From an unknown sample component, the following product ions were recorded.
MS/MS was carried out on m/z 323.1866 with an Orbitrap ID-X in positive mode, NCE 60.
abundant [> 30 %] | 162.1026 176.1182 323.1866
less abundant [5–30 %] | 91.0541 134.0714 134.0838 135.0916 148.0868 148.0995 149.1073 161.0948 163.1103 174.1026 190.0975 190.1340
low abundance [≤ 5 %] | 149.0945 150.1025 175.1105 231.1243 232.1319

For [M+H]+ the neutral molecule weighs 323.1866 - 1.0073 = 322.1793.
13 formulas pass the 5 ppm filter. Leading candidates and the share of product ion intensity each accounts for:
C19H22N4O -0.1 ppm, 100%
C9H20F2N10O +1.1 ppm, 75%
C16H23FN4O2 -3.7 ppm, 100%
C12H19FN10 +4.7 ppm, 95%
Coverage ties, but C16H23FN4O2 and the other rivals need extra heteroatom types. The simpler C19H22N4O is right (-0.1 ppm; RDBE 11).
Peak-by-peak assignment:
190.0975 C10H12N3O+, loss of C9H11N
176.1182 C10H14N3+, loss of C9H9NO
174.1026 C10H12N3+, loss of C9H11NO
163.1103 C9H13N3+, loss of C10H10NO
162.1026 C9H12N3+, loss of C10H11NO
148.0868 C8H10N3+, loss of C11H13NO
135.0916 C8H11N2+, loss of C11H12N2O
134.0838 C8H10N2+, loss of C11H13N2O
91.0541 C7H7+, loss of C12H16N4O; benzyl/tropylium
Bond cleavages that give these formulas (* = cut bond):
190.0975 *C(=O)CN(*)c1ncnc2c1CCCC2
148.0868 *N(*)c1ncnc2c1CCCC2
135.0916 *c1ncnc2c1CCCC2
134.0838 *c1ncnc2c1CCCC2
Assigned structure C1CCCc2c1ncnc2N1CCN(Cc2ccccc2)C(=O)C1; molecular formula C19H22N4O.
